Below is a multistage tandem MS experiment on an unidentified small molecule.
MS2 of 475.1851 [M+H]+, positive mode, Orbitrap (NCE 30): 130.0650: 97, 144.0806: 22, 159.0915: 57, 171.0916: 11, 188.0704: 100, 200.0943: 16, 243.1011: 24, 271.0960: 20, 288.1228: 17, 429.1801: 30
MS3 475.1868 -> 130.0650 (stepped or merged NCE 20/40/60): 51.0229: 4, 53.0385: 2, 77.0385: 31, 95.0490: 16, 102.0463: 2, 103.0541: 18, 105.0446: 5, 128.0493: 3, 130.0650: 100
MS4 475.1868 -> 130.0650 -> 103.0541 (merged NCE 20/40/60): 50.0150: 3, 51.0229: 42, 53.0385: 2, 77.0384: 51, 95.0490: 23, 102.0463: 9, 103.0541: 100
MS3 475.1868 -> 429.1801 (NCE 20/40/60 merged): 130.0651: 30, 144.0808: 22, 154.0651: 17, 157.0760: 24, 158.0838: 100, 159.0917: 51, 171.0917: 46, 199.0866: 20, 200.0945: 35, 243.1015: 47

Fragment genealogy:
C27H27N2O6+ -(C18H19NO6)-> C9H8N+ -(CHN)-> C8H7+
C27H27N2O6+ -(CH2O2)-> C26H25N2O4+
Q: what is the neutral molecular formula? C27H26N2O6
So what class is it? Organic acids and derivatives / Carboxylic acids and derivatives
Compound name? EiM07-17269
Deduced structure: Cc1cc(OCC(=O)NC(Cc2c[nH]c3ccccc23)C(=O)O)c2c3c(c(=O)oc2c1)CCCC3
